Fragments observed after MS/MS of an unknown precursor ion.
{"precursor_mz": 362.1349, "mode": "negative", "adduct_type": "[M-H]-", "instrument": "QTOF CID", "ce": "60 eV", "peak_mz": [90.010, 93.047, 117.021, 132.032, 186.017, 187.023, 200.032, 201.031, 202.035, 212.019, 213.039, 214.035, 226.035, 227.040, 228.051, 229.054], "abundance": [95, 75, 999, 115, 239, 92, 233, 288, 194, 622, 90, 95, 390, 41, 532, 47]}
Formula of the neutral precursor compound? C16H16F3N7. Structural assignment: FC(F)(F)c1nc(N2CCCN(c3ccccn3)CC2)c2nc[nH]c2n1.
